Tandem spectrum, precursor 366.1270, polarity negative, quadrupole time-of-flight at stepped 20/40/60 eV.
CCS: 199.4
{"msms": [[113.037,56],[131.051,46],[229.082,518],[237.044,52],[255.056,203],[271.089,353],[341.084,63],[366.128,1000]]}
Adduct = [M-H]-
Candidate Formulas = C9H23F2N5O6S (+1.5 ppm), C20H18FN3O3 (+2.9 ppm), C10H16F3N9O3 (+4.0 ppm), C13H15F2N9O2 (+7.1 ppm), C11H22ClN7O5 (-7.7 ppm); 88 CHNOPSFCl formulas within 10 ppm
Formula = C20H18FN3O3
Precursor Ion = C20H17FN3O3-
Smiles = Cc1noc(C)c1CC(=O)Nc1cccc(C(=O)Nc2ccc(F)cc2)c1
